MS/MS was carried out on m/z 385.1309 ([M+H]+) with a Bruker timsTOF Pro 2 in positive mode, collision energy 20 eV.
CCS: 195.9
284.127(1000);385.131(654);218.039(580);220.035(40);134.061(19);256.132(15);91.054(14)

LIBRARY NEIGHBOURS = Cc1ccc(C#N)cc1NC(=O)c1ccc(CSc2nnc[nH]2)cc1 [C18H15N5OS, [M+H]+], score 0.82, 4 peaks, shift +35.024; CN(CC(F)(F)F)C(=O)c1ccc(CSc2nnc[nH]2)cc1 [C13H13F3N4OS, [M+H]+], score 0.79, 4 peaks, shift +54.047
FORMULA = C17H19F3N4OS
SMILES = O=C(NC1CCCC(C(F)(F)F)C1)c1ccc(CSc2nnc[nH]2)cc1
